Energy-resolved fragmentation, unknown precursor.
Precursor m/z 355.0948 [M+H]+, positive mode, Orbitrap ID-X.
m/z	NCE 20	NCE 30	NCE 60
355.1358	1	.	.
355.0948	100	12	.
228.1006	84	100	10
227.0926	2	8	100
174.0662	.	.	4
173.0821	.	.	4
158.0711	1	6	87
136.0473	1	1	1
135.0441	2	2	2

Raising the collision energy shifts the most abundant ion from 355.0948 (C18H16ClN4O2+) to 227.0926 (C12H11N4O+).
{"fragments": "227.0926 C12H11N4O+", "formula": "C18H15ClN4O2", "smiles": "CC(Oc1cccc(Cl)c1)c1nc(-c2ccc3ncn(C)c3c2)no1", "name": "6-{5-[1-(3-CHLOROPHENOXY)ETHYL]-1,2,4-OXADIAZOL-3-YL}-1-METHYL-1H-1,3-BENZODIAZOLE"}
